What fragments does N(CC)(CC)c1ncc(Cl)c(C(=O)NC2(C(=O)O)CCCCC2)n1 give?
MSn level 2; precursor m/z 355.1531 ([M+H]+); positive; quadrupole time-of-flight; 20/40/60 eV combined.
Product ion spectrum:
strong (>30%): 128.002 [C4H3ClN3+] 184.064 [C8H11ClN3+] 309.148 [C15H22ClN4O+] 355.154 [C16H24ClN4O3+]
medium (5-30%): 79.055 [C6H7+] 81.070 [C6H9+] 100.991 156.033 [C6H7ClN3+] 211.072 229.085 [C9H14ClN4O+] 281.152 [C14H22ClN4+] 291.138 [C15H20ClN4+]
